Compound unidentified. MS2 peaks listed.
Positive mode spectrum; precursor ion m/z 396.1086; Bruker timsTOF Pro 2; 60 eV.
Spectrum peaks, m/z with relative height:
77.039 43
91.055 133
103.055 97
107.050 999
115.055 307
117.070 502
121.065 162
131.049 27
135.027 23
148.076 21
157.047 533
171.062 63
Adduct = [M+H]+
Neutral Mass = 395.1003
Precursor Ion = C19H20F2NO4S+
Fragments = 171.062 C9H9F2O+, 157.047 C8H7F2O+, 115.055 C9H7+, 107.050 C7H7O+, 103.055 C8H7+, 91.055 C7H7+
Diagnostic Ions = 107.050 = hydroxybenzyl, 91.055 = benzyl/tropylium
Formula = C19H19F2NO4S
Rdbe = 10
Groups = amide; benzene ring
Smiles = O=C(CCc1ccc(OC(F)F)cc1)NC1CS(=O)(=O)Cc2ccccc21
Name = 3-[4-(difluoromethoxy)phenyl]-N-(2,2-dioxo-3,4-dihydro-1H-2lambda6-benzothiopyran-4-yl)propanamide
